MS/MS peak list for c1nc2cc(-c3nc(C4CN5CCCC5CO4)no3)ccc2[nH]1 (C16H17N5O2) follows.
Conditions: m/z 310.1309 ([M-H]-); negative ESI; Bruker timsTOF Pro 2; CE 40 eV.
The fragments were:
masses: [158.0371, 142.0418, 117.0456, 237.0808, 161.0388, 141.0318, 310.1315]
heights: [100, 34, 15, 10, 8, 8, 7]
ion: [null, "C8H4N3-", "C7H5N2-", null, null, null, "C16H16N5O2-"]
Collision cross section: 206.8
